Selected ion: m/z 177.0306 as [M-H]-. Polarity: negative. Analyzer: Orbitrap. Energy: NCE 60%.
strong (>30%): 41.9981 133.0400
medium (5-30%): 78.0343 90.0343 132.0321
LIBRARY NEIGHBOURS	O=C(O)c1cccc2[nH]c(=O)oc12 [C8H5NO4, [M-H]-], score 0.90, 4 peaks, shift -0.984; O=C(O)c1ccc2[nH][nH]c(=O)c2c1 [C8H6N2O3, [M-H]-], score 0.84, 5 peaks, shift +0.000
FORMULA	C8H6N2O3
FRAGMENTS	41.9981 CNO-
DIAGNOSTIC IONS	41.9981 = cyanate
RDBE	7
SMILES	O=C(O)c1cccc2[nH]c(=O)[nH]c12
